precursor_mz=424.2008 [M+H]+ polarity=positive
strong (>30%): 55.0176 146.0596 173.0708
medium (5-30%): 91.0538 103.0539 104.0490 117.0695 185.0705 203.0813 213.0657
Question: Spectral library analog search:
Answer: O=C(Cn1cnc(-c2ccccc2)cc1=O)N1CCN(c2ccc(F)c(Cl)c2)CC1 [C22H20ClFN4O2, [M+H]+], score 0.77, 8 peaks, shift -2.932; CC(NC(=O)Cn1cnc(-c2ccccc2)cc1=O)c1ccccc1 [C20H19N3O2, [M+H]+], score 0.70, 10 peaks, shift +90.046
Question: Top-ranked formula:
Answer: C27H25N3O2
Question: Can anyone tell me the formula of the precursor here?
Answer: C27H26N3O2+
Question: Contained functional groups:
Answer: amide, benzene ring, pyrimidine
Question: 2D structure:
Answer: c1ccccc1-c1cc(=O)n(CC(=O)NCCC(c2ccccc2)c2ccccc2)cn1
Question: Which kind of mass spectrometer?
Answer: Orbitrap ID-X
Question: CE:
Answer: NCE 60%
